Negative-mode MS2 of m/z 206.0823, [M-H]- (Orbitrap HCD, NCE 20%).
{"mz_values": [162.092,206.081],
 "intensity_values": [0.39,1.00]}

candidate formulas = C11H13NO3 (+0.2 ppm), C9H15F2NS (+1.2 ppm), C6H14ClN5O (+4.3 ppm)
formula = C11H13NO3
fragments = 162.092 C10H12NO-
rdbe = 6
groups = carboxylic acid, pyridine
smiles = C1CCCc2[nH]c(=O)c(C(=O)O)cc2C1
